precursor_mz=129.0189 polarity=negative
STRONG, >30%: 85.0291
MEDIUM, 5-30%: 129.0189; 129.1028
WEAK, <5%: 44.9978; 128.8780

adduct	[M-H]-
neutral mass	130.0266
candidate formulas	C5H6O4 (-3.3 ppm)
formula	C5H6O4
precursor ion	C5H5O4-
neutral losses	CO2 (carbon dioxide) to 85.0291
class	Fatty acids and conjugates
smiles	C=C(CC(=O)O)C(=O)O
name	Itaconic acid
reported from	Vicia faba, Ustilago cynodontis, Homo sapiens, Arabidopsis thaliana and others
instrument	Orbitrap ID-X
collision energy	NCE 15
